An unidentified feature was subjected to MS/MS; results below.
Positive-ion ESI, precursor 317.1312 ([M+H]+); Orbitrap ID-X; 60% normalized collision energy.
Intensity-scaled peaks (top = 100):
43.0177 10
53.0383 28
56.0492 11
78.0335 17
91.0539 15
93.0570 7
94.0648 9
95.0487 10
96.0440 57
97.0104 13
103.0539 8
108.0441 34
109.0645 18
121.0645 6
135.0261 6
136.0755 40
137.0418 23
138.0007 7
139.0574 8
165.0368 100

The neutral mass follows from [M+H]+ as 317.1312 - 1.0073 = 316.1239 Da.
At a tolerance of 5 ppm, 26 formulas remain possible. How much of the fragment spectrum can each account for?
C12H21ClN6S +0.7 ppm, 58%
C14H18F2N2O4 +1.5 ppm, 63%
C17H20N2O2S -2.0 ppm, 100%
C8H22FN6O2PS -2.3 ppm, 63%
C10H17FN8OS +2.9 ppm, 100%
Tied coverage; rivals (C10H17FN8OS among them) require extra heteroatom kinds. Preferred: C17H20N2O2S, -2.0 ppm, RDBE 9.
Interpreting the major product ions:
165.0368 C9H9OS+, loss of C8H12N2O
137.0418 C8H9S+, loss of C9H12N2O2
136.0755 C8H10NO+, loss of C9H11NOS
108.0441 C6H6NO+, loss of C11H15NOS
97.0104 C5H5S+, loss of C12H16N2O2
94.0648 C6H8N+, loss of C11H13NO2S
78.0335 C5H4N+, loss of C12H17NO2S
56.0492 C3H6N+, loss of C14H15NO2S
53.0383 C4H5+, loss of C13H16N2O2S
Substructure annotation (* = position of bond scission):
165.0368 *C(=O)c1csc2c1CCCC2
137.0418 *c1csc2c1CCCC2
136.0755 *N=C(CC)c1ccc(C)o1
108.0441 *N=C(*)c1ccc(C)o1
Structure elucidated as CCC(=NNC(=O)c1csc2c1CCCC2)c1ccc(C)o1; its formula is C17H20N2O2S.
